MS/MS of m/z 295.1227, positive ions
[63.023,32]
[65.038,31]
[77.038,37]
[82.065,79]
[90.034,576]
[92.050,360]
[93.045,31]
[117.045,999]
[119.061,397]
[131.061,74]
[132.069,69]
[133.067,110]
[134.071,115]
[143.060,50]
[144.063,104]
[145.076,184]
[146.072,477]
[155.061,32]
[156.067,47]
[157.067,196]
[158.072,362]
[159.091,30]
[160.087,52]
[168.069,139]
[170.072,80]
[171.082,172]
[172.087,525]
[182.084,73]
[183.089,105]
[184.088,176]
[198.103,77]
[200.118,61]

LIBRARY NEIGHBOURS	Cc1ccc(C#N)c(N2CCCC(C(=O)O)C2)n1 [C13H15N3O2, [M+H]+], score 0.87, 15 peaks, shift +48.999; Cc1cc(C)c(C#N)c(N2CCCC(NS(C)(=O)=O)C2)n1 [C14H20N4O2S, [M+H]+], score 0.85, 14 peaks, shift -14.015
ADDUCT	[M+H]+
FORMULA	C13H18N4O2S
FRAGMENTS	172.087 C10H10N3+, 117.045 C7H5N2+, 90.034 C6H4N+
SMILES	Cc1ccc(C#N)c(N2CCCC(NS(C)(=O)=O)C2)n1
INSTRUMENT	Bruker timsTOF Pro 2
COLLISION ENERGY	60 eV
CCS	162.4
